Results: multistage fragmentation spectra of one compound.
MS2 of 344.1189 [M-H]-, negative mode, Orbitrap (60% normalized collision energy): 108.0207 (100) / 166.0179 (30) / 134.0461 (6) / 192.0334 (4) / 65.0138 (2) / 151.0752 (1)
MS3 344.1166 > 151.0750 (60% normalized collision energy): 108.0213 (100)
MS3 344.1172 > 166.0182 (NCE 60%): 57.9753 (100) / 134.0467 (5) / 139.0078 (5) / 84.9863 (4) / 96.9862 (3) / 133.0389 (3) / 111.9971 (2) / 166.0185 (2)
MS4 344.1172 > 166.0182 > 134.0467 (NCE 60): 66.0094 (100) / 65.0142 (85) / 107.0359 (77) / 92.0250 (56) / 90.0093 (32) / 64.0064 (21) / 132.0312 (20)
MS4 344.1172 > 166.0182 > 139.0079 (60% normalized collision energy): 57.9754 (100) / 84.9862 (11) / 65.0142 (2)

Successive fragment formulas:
C16H18N5O2S- -(C11H14O2)-> C5H4N5S- -(S)-> C5H4N5-
C16H18N5O2S- -(C11H14O2)-> C5H4N5S- -(CHN)-> C4H3N4S-
Molecular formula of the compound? C16H19N5O2S. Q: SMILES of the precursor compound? CCCOc1ccc(OCCSc2nc3ncnc(N)c3[nH]2)cc1.
